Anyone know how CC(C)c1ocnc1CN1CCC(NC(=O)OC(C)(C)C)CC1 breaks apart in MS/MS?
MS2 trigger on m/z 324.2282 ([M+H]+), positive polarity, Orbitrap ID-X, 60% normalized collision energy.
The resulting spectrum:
(43.0178 6)
(54.0337 5) <C3H4N+>
(57.0697 4) <C4H9+>
(69.0696 5) <C5H9+>
(79.0540 6) <C6H7+>
(82.0285 15) <C4H4NO+>
(84.0805 10) <C5H10N+>
(96.0442 9) <C5H6NO+>
(96.0806 9) <C6H10N+>
(97.0646 7) <C6H9O+>
(100.0391 7) <C4H6NO2+>
(124.0755 100) <C7H10NO+>
(207.1492 8) <C12H19N2O+>
